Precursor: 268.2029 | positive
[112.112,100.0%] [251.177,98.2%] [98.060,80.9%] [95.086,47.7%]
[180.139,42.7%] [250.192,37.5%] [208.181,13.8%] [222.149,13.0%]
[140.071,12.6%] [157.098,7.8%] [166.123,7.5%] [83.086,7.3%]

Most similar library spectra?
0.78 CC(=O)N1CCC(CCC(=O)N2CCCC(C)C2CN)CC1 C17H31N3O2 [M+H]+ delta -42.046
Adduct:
[M+H]+
Possible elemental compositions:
C7H25N9S (+1.0 ppm), C14H25N3O2 (+3.5 ppm), C9H26ClN7 (+6.7 ppm), C7H22FN9O (+9.3 ppm); 5 CHNOPSFCl formulas within 10 ppm
Molecular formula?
C14H25N3O2
Annotate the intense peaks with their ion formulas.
251.177 C14H23N2O2+; 250.192 C14H24N3O+; 222.149 C13H20NO2+; 208.181 C12H22N3+; 180.139 C11H18NO+; 112.112 C7H14N+; 98.060 C5H8NO+; 95.086 C7H11+
Name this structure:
1-{3-[2-(aminomethyl)-3-methylpiperidine-1-carbonyl]pyrrolidin-1-yl}ethan-1-one
Structure, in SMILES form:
CC(=O)N1CCC(C(=O)N2CCCC(C)C2CN)C1
Instrument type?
Bruker timsTOF Pro 2
Energy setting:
40 eV
